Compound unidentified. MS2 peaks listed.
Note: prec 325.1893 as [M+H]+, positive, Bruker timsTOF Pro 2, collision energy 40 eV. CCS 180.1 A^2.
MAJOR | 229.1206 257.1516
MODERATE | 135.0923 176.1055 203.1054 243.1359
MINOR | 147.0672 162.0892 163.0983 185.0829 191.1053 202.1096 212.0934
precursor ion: C16H21N8+
formula: C16H20N8
groups: aniline nitrogen; piperidine; imidazole; pyrazole; pyrimidine
smiles: Cc1cc(N)n(-c2cc(N3CCCCC3c3ncc[nH]3)ncn2)n1
name: 1-{6-[2-(1H-imidazol-2-yl)piperidin-1-yl]pyrimidin-4-yl}-3-methyl-1H-pyrazol-5-amine
